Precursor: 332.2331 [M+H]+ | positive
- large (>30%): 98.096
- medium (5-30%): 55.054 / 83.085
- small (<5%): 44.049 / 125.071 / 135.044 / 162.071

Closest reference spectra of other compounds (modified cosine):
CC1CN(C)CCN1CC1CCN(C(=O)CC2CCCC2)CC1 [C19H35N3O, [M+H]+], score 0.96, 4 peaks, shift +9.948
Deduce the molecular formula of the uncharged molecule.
C19H29N3O2
SMILES:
Cc1ncn(CC2CCN(C(=O)CC3CCCC3)CC2)c(=O)c1C
Which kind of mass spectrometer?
Orbitrap ID-X
Energy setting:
NCE 60%
